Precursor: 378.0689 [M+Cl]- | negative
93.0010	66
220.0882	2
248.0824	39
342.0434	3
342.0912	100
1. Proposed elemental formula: C17H17N3O3S
2. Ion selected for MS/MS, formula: C17H17ClN3O3S-
3. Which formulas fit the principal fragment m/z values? 342.0912 C17H16N3O3S-, 248.0824 C15H10N3O-, 93.0010 C2H5O2S-
4. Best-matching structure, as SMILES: CS(=O)(=O)CC(=O)NCc1ccc(-n2cnc3ccccc32)cc1
5. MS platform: Orbitrap ID-X
6. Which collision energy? NCE 20%
